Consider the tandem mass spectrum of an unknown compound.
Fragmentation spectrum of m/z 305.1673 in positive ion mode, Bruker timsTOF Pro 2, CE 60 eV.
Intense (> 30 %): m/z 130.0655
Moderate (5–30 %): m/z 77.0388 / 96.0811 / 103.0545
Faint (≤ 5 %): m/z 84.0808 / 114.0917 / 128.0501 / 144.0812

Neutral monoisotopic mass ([M+H]+): 305.1673 - 1.0073 = 304.1600 Da
Elemental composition C17H21FN2O2 (+4.3 ppm, RDBE 8), picked from 26 formulas within 10 ppm.
Top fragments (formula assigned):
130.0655 C9H8N+, loss of C8H14FNO2
96.0811 C6H10N+, loss of C11H12FNO2
77.0388 C6H5+, loss of C11H17FN2O2; phenyl
Bond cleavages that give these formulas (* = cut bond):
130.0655 *Cc1ccc2[nH]ccc2c1
Result: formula C17H21FN2O2, SMILES O=C(CCc1ccc2[nH]ccc2c1)N1CCCC(F)(CO)C1
